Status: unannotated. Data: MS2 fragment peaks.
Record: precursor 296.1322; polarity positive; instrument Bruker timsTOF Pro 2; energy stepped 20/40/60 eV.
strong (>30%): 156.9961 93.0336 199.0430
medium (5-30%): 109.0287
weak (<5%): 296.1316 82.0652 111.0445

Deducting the [M+H-H2O]+ adduct from the precursor gives 296.1322 + 17.0033 = 313.1355 Da.
Formula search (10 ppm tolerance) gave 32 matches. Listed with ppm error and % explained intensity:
C14H21FN3O2P -0.2 ppm, 100%
C15H21ClFN3O -0.7 ppm, 95%
C10H18F3N5O3 -2.2 ppm, 80%
C15H23NO4S +2.3 ppm, 100%
Fragment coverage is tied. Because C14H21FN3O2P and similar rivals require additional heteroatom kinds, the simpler C15H23NO4S is chosen (+2.3 ppm; RDBE 5).
Top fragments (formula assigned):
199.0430 C9H11O3S+, loss of C6H11N
156.9961 C6H5O3S+, loss of C9H17N
93.0336 C6H5O+, loss of C9H17NO2S
82.0652 C5H8N+, loss of C10H14O3S
Fragment-to-structure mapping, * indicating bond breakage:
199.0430 *S(=O)(=O)c1ccc(OC(C)C)cc1
156.9961 *Oc1ccc(S(*)(=O)=O)cc1
93.0336 *Oc1ccc(*)cc1
82.0652 *N(C)CC1(*)CC1
Final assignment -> N-{[1-(hydroxymethyl)cyclopropyl]methyl}-N-methyl-4-(propan-2-yloxy)benzene-1-sulfonamide, C15H23NO4S, O=S(=O)(c1ccc(OC(C)C)cc1)N(C)CC1(CO)CC1
